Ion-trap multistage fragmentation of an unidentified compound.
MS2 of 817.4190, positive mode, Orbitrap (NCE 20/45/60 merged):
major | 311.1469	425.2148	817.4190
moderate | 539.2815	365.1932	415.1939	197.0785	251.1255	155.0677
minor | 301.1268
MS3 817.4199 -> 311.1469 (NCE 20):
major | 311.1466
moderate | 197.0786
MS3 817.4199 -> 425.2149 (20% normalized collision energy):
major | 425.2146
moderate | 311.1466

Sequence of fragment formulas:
C38H66NaO17+ -(C24H42O11)-> C14H24NaO6+
C38H66NaO17+ -(C18H32O9)-> C20H34NaO8+
- What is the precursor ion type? [M+Na]+
- what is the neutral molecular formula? C38H66O17
- What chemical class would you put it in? Hexacarboxylic acids and derivatives
- Annotation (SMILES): CCC(C)C(OC(C)=O)C(=O)OC(C(=O)OC(C(=O)OC(C(=O)OC(C(=O)OCC(O)C(O)C(O)C(O)CO)C(C)CC)C(C)CC)C(C)CC)C(C)CC
